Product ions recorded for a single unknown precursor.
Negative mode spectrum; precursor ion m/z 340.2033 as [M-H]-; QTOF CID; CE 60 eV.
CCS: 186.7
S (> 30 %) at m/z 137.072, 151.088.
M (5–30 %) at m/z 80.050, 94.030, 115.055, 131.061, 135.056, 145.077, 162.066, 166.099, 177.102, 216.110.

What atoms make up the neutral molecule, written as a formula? C20H27N3O2. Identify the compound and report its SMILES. CN(C)C(=O)c1ccc(CN2CCCC2(CO)Cc2ccccc2)[nH]1.
